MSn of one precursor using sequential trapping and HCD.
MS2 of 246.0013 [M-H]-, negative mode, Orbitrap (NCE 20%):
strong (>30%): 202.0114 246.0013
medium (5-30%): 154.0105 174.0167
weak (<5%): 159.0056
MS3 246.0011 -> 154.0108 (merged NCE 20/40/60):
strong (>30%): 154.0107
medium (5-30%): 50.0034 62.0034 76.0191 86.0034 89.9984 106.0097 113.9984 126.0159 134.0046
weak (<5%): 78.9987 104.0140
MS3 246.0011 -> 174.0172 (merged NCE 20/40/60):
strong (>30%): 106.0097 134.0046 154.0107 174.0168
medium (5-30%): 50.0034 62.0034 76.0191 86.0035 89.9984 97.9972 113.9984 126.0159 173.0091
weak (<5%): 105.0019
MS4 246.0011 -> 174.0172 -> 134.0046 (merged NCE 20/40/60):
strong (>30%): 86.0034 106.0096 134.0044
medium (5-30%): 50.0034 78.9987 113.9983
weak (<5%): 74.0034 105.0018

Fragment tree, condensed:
C9H3F3NO4- -(C2HFO3)-> C7H2F2NO-
C9H3F3NO4- -(C2O3)-> C7H3F3NO- -(F2H2)-> C7HFNO-
So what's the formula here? C9H4F3NO4
Canonical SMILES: c12[nH]c(=O)cc(C(F)(F)F)c1cc(C(=O)O)o2
Any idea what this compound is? 6-oxo-4-(trifluoromethyl)-6H,7H-furo[2,3-b]pyridine-2-carboxylic acid
